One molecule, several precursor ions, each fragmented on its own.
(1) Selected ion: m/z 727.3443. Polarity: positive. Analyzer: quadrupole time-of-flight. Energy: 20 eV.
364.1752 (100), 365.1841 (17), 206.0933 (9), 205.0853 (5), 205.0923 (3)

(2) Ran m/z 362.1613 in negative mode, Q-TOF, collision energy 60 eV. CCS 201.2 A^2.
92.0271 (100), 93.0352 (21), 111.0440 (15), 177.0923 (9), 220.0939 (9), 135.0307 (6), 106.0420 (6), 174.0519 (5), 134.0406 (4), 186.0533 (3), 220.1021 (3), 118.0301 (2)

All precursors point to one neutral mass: 363.1685 from 727.3443 as [2M+H]+; 363.1686 from 362.1613 as [M-H]-.
Molecular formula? C19H25NO6
Determine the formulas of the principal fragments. from the [2M+H]+ precursor, 364.1752 C19H26NO6+, 206.0933 C12H14O3+, 205.0853 C12H13O3+
Top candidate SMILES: O=C(O)CC1(NC(=O)c2ccc(OCC3CCCO3)cc2)CCOCC1
